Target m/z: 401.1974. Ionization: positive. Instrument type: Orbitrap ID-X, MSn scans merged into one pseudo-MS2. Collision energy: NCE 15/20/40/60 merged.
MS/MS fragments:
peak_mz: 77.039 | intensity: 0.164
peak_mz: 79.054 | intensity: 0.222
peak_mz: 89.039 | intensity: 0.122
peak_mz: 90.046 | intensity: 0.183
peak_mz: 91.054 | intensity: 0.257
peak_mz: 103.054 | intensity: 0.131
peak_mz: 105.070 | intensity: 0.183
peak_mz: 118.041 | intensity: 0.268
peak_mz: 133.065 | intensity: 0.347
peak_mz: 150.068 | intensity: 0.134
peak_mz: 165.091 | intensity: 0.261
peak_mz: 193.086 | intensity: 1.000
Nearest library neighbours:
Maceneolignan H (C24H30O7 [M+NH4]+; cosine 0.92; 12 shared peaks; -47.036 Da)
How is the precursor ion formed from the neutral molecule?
[M+H-H2O]+
From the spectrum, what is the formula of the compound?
C23H30O7
Substructure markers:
91.054 = benzyl/tropylium, 77.039 = phenyl
Into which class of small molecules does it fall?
Lignans, neolignans and related compounds
Origin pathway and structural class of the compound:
Shikimates and Phenylpropanoids / Lignans
Elucidated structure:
C=CCc1cc(OC)c(OC(C)C(O)c2cc(OC)c(OC)c(OC)c2)c(OC)c1
What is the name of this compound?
2-(4-Allyl-2,6-dimethoxyphenoxy)-1-(3,4,5-trimethoxyphenyl)-1-propanol
Natural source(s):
Rhaphidophora decursiva
